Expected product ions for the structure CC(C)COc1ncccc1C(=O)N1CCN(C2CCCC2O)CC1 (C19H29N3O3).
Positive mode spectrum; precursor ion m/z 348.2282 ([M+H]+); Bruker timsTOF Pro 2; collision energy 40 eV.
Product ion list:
Minor (<5%): m/z 153.139 [C9H17N2+] / 178.087 [C10H12NO2+] / 191.082 [C10H11N2O2+]
Moderate (5-30%): m/z 94.030 [C5H4NO+] / 165.067 [C8H9N2O2+] / 171.150 [C9H19N2O+]
Major (>30%): m/z 122.024 [C6H4NO2+]
